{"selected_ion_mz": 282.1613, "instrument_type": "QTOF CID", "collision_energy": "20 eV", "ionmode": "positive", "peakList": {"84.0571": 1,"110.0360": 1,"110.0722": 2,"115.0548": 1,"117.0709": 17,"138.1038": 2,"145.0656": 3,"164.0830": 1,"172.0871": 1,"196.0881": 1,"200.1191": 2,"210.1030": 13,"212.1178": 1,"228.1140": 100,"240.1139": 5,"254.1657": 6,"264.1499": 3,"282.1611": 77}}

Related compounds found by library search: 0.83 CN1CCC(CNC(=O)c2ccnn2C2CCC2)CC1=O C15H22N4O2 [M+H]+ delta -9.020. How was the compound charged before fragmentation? [M+H]+. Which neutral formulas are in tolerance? C14H20FN3O2 (+0.2 ppm), C7H20FN9S (-2.2 ppm), C17H19N3O (+4.3 ppm); 14 CHNOPSFCl formulas within 10 ppm. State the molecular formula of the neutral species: C17H19N3O. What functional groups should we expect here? amide, benzene ring, pyrazole. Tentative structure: O=C(Nc1ccnn1CC1CC1)C1(c2ccccc2)CC1.
